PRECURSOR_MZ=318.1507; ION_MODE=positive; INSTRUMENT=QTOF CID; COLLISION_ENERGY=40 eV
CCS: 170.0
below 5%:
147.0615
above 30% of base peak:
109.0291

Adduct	[M+H]+
Neutral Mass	317.1427
Formula	C18H20FNO3
Smiles	c1(CC2(CO)CCN(C(=O)c3ccoc3C)C2)ccc(F)cc1
